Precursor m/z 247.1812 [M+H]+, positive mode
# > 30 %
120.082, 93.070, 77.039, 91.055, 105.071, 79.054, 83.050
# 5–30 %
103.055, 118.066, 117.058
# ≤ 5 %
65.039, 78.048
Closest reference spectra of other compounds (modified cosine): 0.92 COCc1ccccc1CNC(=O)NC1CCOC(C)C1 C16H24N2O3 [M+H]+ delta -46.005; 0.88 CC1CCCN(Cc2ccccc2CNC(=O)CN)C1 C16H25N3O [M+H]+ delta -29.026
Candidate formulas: C12H23FN2O2 (-1.8 ppm), C15H22N2O (+2.9 ppm), C13H27O2P (-3.8 ppm), C8H19FN8 (+9.2 ppm); 5 CHNOPSFCl formulas within 10 ppm
Proposed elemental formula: C15H22N2O
Structural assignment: CC1CC1C(=O)NCc1ccccc1CN(C)C
Which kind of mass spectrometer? Bruker timsTOF Pro 2
Collision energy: 60 eV
Collision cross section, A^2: 158.0
